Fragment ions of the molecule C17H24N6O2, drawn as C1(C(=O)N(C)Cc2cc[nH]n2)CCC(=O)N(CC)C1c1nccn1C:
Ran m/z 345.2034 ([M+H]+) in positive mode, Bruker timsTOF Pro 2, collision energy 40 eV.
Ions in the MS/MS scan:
#m/z intensidade atribuição
81.045 195 C4H5N2+
83.061 66 C4H7N2+
95.061 91 C5H7N2+
121.077 136 C7H9N2+
124.081 82
133.077 260 C8H9N2+
135.093 253 C8H11N2+
138.103 263 C7H12N3+
152.071 999 C8H10NO2+
161.072 532 C9H9N2O+
163.088 469 C9H11N2O+
189.067 803 C10H9N2O2+
204.126 98 C10H14N5+
206.093 59 C10H12N3O2+
206.130 171 C11H16N3O+
234.125 558 C12H16N3O2+
